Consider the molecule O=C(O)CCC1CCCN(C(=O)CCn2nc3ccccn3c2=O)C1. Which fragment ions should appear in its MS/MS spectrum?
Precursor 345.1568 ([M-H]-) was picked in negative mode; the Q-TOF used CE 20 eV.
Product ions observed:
dominant: [134.0369 [C6H4N3O-], 210.1123 [C11H16NO3-], 345.1574 [C17H21N4O4-]]
intermediate: [263.0860]
Collision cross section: 187.5
